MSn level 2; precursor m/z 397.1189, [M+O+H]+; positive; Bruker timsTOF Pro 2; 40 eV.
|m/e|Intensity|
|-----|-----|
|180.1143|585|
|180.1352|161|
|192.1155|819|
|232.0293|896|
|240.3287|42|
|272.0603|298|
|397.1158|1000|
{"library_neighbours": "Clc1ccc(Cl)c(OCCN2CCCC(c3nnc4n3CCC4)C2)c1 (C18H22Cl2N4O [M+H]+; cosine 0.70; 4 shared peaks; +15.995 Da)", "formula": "C18H22Cl2N4O", "precursor_ion": "C18H23Cl2N4O2+", "fragments": "272.0603 C13H16Cl2NO+; 232.0293 C10H12Cl2NO+", "name": "1-[2-(2,4-dichlorophenoxy)ethyl]-3-{5H,6H,7H-pyrrolo[2,1-c][1,2,4]triazol-3-yl}piperidine", "smiles": "Clc1ccc(OCCN2CCCC(c3nnc4n3CCC4)C2)c(Cl)c1"}
